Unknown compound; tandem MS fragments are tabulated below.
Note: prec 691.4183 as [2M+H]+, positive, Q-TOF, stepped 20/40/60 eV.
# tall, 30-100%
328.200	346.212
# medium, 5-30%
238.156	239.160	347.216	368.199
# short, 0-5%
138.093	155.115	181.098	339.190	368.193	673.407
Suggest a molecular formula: C19H27N3O3. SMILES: Cc1cccc(OC(C)CNC(=O)NC(C)Cc2c(C)noc2C)c1.
